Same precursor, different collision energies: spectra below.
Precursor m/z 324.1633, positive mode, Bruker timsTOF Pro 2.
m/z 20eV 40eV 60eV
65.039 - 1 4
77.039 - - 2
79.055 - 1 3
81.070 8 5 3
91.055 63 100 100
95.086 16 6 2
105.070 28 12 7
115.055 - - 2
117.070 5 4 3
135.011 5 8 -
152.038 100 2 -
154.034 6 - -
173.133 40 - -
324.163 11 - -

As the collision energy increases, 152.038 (C4H10NO3S+) gives way to 91.055 (C7H7+) as the dominant ion.
Question: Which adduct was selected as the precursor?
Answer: [M+H]+
Question: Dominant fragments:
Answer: 173.133 C13H17+, 152.038 C4H10NO3S+, 105.070 C8H9+, 95.086 C7H11+, 91.055 C7H7+
Question: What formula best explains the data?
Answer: C17H25NO3S
Question: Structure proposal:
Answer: CC(C(=O)NC1CCCCC1Cc1ccccc1)S(C)(=O)=O
